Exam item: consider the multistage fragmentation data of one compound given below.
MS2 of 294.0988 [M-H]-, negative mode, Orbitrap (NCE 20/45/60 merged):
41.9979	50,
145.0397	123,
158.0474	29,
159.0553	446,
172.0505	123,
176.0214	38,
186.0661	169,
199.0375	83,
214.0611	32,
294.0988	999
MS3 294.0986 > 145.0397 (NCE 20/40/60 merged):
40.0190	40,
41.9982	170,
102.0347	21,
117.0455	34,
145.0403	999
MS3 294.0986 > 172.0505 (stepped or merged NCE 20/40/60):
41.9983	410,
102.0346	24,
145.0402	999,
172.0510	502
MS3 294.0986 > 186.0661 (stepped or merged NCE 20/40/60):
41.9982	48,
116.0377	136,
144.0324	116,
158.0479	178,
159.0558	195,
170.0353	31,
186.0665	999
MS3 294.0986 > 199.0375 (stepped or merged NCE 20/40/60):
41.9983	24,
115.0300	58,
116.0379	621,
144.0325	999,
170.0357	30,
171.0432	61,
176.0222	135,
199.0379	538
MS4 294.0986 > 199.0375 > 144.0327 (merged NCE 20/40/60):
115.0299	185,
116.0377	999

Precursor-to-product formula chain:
C15H12N5O2- -(C6H6N2O)-> C9H6N3O-
C15H12N5O2- -(C5H4N2O)-> C10H8N3O-
C15H12N5O2- -(C5H7N2)-> C10H5N3O2- -(C2HNO)-> C8H4N2O-
Question: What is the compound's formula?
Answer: C15H13N5O2
Question: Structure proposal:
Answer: CN(Cc1nc(=O)c2ccccc2[nH]1)C(=O)c1cnccn1
